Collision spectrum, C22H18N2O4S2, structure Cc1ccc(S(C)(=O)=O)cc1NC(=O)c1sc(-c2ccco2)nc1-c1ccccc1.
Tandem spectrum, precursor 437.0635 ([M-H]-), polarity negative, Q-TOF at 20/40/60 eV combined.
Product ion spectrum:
[133.0120,100.0], [210.0225,9.4], [226.0330,46.8], [437.0632,23.6]
